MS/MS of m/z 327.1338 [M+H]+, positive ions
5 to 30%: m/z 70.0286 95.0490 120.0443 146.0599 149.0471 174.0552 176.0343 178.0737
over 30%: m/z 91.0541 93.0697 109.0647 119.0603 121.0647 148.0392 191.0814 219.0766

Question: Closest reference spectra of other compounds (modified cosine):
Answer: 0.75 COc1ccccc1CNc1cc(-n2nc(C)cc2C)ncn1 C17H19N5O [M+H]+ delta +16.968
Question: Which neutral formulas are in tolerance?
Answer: C18H18N2O4 (-0.4 ppm), C12H24Cl2N4O2 (-3.4 ppm), C13H18F4N2O3 (+3.6 ppm); 28 CHNOPSFCl formulas within 5 ppm
Question: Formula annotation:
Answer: C18H18N2O4
Question: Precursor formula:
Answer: C18H19N2O4+
Question: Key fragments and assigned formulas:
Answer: 219.0766 C11H11N2O3+; 191.0814 C10H11N2O2+; 148.0392 C8H6NO2+; 121.0647 C8H9O+; 119.0603 C7H7N2+; 109.0647 C7H9O+; 93.0697 C7H9+; 91.0541 C7H7+
Question: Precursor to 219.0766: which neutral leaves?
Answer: C7H8O
Question: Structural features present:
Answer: amide; lactam; benzene ring
Question: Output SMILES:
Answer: Cc1cccc(OCC(=O)Nc2ccc3c(c2)C(=O)NCCO3)c1
Question: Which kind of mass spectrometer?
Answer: Orbitrap ID-X
Question: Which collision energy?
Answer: NCE 60%
